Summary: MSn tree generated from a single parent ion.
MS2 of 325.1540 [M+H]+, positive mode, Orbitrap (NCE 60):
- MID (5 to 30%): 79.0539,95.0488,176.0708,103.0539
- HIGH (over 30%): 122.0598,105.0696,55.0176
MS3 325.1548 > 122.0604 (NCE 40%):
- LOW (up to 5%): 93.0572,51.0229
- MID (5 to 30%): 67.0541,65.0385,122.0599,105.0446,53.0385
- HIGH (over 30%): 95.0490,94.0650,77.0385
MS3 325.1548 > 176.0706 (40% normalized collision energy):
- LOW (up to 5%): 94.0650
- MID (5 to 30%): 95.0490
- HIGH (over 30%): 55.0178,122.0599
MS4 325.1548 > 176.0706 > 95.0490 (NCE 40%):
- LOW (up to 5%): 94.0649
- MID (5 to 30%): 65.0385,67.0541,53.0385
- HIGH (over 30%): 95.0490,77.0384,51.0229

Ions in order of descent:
C19H21N2O3+ -(C12H13NO2)-> C7H8NO+
C19H21N2O3+ -(C9H11NO)-> C10H10NO2+ -(C4H3NO)-> C6H7O+
FORMULA	C19H20N2O3
SMILES	CC(NC(=O)CN1C(=O)CCOc2ccccc21)c1ccccc1
